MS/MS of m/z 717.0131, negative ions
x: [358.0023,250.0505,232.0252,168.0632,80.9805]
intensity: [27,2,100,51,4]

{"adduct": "[2M-H]-", "formula": "C14H11F2NO4S2", "fragments": "168.0632 C9H8F2N-, 80.9805 C4HS-", "groups": "carboxylic acid; aniline nitrogen; sulfonamide; benzene ring; thiophene; aryl fluoride", "smiles": "O=C(O)c1csc(S(=O)(=O)N2CCCc3c(F)cc(F)cc32)c1", "instrument": "Bruker timsTOF Pro 2", "collision_energy": "40 eV", "ccs": "238.1"}
